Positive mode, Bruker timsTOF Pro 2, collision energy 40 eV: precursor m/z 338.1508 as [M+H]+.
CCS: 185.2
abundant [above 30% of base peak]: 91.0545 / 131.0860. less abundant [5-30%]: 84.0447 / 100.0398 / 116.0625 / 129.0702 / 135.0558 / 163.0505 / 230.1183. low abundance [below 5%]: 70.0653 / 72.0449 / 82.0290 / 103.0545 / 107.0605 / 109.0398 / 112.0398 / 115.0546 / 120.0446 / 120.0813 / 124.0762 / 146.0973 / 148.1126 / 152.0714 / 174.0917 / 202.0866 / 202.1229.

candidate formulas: C19H19N3O3 (+2.6 ppm), C14H25F2N3S2 (-6.7 ppm), C9H23N9OS2 (-9.4 ppm); 49 CHNOPSFCl formulas within 10 ppm
formula: C19H19N3O3
diagnostic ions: 91.0545 = benzyl/tropylium
smiles: O=C(CCc1nc(-c2ccoc2)no1)N1CCC(c2ccccc2)C1
